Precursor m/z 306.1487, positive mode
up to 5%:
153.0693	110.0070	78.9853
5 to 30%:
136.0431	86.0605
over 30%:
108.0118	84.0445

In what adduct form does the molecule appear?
[M+H]+
Which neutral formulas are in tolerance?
C10H17F2N7O2 (+0.8 ppm), C12H23N3O4S (+1.6 ppm), C8H16F5N7 (+8.8 ppm); 29 CHNOPSFCl formulas within 10 ppm
Candidate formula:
C12H23N3O4S
Rings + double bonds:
3
Inferred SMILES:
CC(C)N(CCCNC(=O)C1CCC(=O)N1)S(C)(=O)=O
Instrument:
Bruker timsTOF Pro 2
Energy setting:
60 eV
CCS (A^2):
157.7
